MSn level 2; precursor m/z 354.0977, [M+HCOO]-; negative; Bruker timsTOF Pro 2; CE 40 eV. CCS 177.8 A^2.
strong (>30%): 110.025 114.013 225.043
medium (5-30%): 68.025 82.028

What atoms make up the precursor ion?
C14H17ClN5O4-
How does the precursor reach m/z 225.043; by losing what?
C4H7N3O2
Proposed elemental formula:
C13H16ClN5O2
From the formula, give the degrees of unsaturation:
8
Molecular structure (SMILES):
Cn1cc(Cl)cc1C(=O)N1CCC(O)(Cn2ccnn2)C1
Record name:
1-(4-chloro-1-methyl-1H-pyrrole-2-carbonyl)-3-[(1H-1,2,3-triazol-1-yl)methyl]pyrrolidin-3-ol
